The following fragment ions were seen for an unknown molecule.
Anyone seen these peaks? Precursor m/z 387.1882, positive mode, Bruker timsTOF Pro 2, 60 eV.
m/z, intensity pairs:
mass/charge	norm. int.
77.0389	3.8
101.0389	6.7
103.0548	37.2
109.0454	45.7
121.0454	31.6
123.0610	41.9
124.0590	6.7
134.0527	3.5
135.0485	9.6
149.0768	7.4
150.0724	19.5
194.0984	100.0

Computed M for [M+H]+: 387.1882 - 1.0073 = 386.1809
86 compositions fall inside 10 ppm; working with C22H24F2N2O2 (+0.9 ppm; RDBE 11).
Going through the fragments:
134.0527 C9H7F+, loss of C13H18FN2O2
109.0454 C7H6F+, loss of C15H19FN2O2; fluorobenzyl
101.0389 C8H5+, loss of C14H20F2N2O2
77.0389 C6H5+, loss of C16H20F2N2O2; phenyl
The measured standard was 2-(2-fluorophenyl)-N-{[1-(4-fluorophenyl)cyclopropyl]methyl}-2-(morpholin-4-yl)acetamide (C22H24F2N2O2), SMILES O=C(NCC1(c2ccc(F)cc2)CC1)C(c1ccccc1F)N1CCOCC1.
